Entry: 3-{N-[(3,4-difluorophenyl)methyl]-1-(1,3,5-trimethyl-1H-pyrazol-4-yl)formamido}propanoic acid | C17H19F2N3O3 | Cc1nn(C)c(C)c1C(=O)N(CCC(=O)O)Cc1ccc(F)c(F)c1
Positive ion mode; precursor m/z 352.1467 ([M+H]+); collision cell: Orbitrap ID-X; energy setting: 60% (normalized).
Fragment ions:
mz	rel. int. (%)	annotation
56.0492	3	C3H6N+
111.0913	6	C6H11N2+
127.0350	100	C7H5F2+
137.0705	63	C7H9N2O+
